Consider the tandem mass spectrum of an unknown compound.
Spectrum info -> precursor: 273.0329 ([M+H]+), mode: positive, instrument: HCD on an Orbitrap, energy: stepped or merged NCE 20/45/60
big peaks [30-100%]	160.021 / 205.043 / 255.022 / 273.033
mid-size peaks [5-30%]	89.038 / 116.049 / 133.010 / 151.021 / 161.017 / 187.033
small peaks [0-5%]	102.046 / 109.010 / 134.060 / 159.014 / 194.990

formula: C13H8N2O3S
smiles: O=C(O)c1cnc2scc(-c3ccccc3)n2c1=O
